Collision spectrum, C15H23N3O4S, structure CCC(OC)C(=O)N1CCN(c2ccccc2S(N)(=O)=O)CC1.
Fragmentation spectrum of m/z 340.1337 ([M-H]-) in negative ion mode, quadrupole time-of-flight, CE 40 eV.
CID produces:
tall, >30%	235.146 [C13H19N2O2-]	156.012 [C6H6NO2S-]	92.051 [C6H6N-]
medium, 5-30%	240.081 [C10H14N3O2S-]	233.129 [C13H17N2O2-]	197.039 [C8H9N2O2S-]	142.087 [C7H12NO2-]	116.072 [C5H10NO2-]	84.046 [C4H6NO-]	77.966 [NO2S-]
short, <5%	340.133 [C15H22N3O4S-]	236.146
Collision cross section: 181.6
